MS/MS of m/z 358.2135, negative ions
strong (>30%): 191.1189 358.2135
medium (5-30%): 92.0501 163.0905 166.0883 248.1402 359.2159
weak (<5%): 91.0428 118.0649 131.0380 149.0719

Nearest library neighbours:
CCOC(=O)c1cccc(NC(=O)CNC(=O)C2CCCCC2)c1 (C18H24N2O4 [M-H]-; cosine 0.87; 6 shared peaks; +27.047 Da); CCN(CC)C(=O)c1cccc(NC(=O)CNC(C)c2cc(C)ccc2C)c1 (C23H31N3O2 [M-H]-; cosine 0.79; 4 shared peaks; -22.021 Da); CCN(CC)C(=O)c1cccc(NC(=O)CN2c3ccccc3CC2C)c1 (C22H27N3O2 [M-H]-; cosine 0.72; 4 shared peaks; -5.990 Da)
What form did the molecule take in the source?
[M-H]-
Formula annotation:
C20H29N3O3
Molecular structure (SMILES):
c1(C(=O)N(CC)CC)cccc(NC(=O)CNC(=O)C2CCCCC2)c1
Instrument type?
Bruker timsTOF Pro 2
CE:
stepped 20/40/60 eV
Collision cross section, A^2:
204.5
